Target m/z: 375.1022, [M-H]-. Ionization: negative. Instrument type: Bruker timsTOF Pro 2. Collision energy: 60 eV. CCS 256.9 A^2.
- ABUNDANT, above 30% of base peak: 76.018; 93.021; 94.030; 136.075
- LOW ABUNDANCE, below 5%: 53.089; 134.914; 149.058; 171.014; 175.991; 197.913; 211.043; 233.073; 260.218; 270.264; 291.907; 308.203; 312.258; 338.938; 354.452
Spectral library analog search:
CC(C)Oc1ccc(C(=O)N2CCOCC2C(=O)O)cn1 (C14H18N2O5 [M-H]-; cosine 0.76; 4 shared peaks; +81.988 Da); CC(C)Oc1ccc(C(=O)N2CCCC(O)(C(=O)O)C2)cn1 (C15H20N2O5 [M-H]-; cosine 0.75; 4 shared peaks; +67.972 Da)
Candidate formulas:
C18H20N2O5S (+0.5 ppm), C14H27F2O3PS2 (-3.3 ppm), C13H26ClFN2O3S2 (+9.9 ppm); 138 CHNOPSFCl formulas within 10 ppm
What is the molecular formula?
C18H20N2O5S
What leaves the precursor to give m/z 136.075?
C10H9NO4S
Structure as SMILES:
CC(C)Oc1ccc(S(=O)(=O)N2CCC(C(=O)O)c3ccccc32)cn1
